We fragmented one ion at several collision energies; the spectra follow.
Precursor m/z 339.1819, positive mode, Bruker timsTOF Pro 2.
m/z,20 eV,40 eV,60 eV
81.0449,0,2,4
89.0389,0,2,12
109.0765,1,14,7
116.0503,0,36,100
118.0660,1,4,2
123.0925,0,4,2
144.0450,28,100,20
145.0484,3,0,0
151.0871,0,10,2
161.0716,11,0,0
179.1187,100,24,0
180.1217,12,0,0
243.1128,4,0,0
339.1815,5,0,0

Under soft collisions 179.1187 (C10H15N2O+) leads; under hard collisions 116.0503 (C8H6N+) leads.
1. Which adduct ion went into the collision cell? [M+H]+
2. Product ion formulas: 179.1187 C10H15N2O+, 161.0716 C9H9N2O+, 144.0450 C9H6NO+, 116.0503 C8H6N+, 109.0765 C6H9N2+
3. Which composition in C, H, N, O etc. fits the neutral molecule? C19H22N4O2
4. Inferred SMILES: CCn1cc(C2OCCCC2NC(=O)c2cccc3[nH]ccc23)cn1
5. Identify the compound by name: N-[(2R,3S)-2-(1-ethyl-1H-pyrazol-4-yl)oxan-3-yl]-1H-indole-4-carboxamide
